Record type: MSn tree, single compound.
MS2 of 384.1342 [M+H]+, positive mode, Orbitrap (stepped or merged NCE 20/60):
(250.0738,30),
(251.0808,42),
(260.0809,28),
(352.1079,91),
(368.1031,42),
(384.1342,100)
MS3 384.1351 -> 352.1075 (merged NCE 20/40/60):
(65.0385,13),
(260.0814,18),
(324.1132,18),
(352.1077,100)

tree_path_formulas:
C23H18N3O3+ -(CH4O)-> C22H14N3O2+
formula	C23H17N3O3
smiles	COc1cccc(N=c2oc3cc(O)ccc3cc2-c2nc3ccccc3[nH]2)c1
